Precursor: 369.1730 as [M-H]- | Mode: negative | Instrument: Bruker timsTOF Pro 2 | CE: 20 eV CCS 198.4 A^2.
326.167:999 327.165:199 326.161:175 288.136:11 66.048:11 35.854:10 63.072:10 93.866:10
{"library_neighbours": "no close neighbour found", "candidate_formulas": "C20H23FN4O2 (-0.6 ppm), C14H31ClN4O3S (-0.7 ppm), C12H30N6O3S2 (-4.9 ppm); 61 CHNOPSFCl formulas within 10 ppm", "formula": "C20H23FN4O2", "fragments": "327.165 C18H20FN4O-; 326.167 C19H21FN3O-", "neutral_losses": "CHNO (isocyanic acid) to 326.167", "smiles": "c1cccc(C(C(=O)Nc2ccc(F)cc2)N2CCCN(C(N)=O)CC2)c1"}
